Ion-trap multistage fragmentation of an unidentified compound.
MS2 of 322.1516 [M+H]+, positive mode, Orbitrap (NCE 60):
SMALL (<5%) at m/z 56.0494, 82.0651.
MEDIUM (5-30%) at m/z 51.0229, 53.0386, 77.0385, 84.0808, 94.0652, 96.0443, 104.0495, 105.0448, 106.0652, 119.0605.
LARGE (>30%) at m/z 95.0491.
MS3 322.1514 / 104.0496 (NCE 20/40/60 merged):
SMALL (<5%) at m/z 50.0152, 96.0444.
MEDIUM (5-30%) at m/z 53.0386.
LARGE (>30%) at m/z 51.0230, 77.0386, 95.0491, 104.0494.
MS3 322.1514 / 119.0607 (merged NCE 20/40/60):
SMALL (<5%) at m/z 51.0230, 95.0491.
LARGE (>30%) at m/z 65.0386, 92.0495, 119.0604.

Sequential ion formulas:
C14H20N5O4+, minus C7H14N4O4 gives C7H6N+
C14H20N5O4+, minus C7H13N3O4 gives C7H7N2+
Formula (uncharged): C14H19N5O4. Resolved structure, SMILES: [N-]=[N+]=Nc1ccccc1COC(=O)NCCCCC(N)C(=O)O.
